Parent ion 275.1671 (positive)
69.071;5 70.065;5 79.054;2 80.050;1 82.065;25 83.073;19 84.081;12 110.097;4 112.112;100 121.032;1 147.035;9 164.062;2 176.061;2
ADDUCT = [M+H]+
NEUTRAL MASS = 274.1594
FORMULA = C15H19FN4
GROUPS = tertiary amine; benzene ring; piperidine; pyrimidine; aryl fluoride
SMILES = CN1CCC(CNc2ncnc3cccc(F)c23)CC1
INSTRUMENT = Bruker timsTOF Pro 2
COLLISION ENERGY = 60 eV
CCS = 160.1
